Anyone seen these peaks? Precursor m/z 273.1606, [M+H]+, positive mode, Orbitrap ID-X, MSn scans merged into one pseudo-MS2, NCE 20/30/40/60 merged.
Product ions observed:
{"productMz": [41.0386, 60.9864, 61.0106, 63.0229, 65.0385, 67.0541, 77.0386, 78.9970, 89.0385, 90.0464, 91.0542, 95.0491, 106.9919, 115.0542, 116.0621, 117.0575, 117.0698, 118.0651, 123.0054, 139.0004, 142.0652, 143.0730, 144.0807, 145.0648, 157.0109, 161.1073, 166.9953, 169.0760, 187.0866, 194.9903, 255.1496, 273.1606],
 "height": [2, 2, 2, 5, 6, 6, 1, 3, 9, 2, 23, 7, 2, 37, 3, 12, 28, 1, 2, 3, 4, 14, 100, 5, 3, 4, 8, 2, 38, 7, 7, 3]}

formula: C16H20N2O2
fragments: 187.0866 C11H11N2O+, 144.0807 C10H10N+, 115.0542 C9H7+
groups: amide, alcohol, benzene ring, indole
smiles: N(CCc1ccc2[nH]ccc2c1)C(=O)C1(O)CCCC1
